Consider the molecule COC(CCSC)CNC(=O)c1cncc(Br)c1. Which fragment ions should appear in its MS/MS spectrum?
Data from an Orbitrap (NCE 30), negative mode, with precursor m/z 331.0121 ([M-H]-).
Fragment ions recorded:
46.9955 Th / 349 <CH3S->
78.9182 Th / 1000 <Br->
155.9445 Th / 331 <C5H3BrN->
198.9501 Th / 22 <C6H4BrN2O->
250.9814 Th / 58 <C10H8BrN2O->
283.0077 Th / 273 <C11H12BrN2O2->
298.9847 Th / 24 <C11H12BrN2OS->
331.0110 Th / 70 <C12H16BrN2O2S->
